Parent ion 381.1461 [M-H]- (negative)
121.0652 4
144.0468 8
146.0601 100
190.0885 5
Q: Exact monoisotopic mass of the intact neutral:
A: 382.1529
Q: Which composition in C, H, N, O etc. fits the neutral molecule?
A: C21H22N2O5
Q: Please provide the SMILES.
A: COc1ccc(CNC(=O)CCN2C(=O)CCc3ccccc32)cc1C(=O)O
Q: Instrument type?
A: Bruker timsTOF Pro 2
Q: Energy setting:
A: 40 eV
Q: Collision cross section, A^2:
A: 192.2
